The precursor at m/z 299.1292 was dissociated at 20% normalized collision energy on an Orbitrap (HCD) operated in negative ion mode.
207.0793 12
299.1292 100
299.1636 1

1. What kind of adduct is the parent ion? [M-H]-
2. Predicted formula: C19H16N4
3. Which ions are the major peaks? 207.0793 C13H9N3-
4. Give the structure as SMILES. c1cncc(CNc2cccc(-c3nc4ccccc4[nH]3)c2)c1
